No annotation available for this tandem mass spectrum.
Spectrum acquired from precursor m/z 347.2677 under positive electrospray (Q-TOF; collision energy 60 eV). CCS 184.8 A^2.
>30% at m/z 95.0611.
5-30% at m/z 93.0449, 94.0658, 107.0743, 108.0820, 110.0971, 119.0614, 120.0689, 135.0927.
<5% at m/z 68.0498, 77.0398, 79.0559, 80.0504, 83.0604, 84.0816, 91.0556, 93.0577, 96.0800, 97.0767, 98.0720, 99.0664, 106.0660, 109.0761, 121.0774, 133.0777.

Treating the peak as [M+H]+ leaves a neutral of 347.2677 - 1.0073 = 346.2604 Da.
Entry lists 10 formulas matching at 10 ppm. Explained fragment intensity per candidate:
C14H31FN8O -0.2 ppm, 75%
C17H30N8 +3.1 ppm, 98%
C21H34N2O2 -4.6 ppm, 96%
C14H34N8S -6.6 ppm, 71%
Equal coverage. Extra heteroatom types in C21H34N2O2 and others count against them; C17H30N8 stands (+3.1 ppm, RDBE 7).
The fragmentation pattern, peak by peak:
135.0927 C8H11N2+, loss of C9H20N6
120.0689 C7H8N2+, loss of C10H23N6
119.0614 C7H7N2+, loss of C10H24N6
110.0971 C7H12N+, loss of C10H19N7
108.0820 C7H10N+, loss of C10H21N7
107.0743 C7H9N+, loss of C10H22N7
95.0611 C5H7N2+, loss of C12H24N6
94.0658 C6H8N+, loss of C11H23N7
93.0449 C5H5N2+, loss of C12H26N6
Identified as CC(C)n1nnnc1CN(C)CC1CCCN(C)C1c1cnn(C)c1 (molecular formula C17H30N8).
